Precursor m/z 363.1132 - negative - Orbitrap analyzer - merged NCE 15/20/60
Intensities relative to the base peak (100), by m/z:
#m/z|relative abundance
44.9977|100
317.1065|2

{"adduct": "[M+HCOO]-", "neutral_mass": "318.1150", "formula": "C15H18N4O2S", "rdbe": "9", "groups": "urea, thiophene", "smiles": "O=C(NCc1nccnc1-c1cccs1)NC1CCOCC1"}
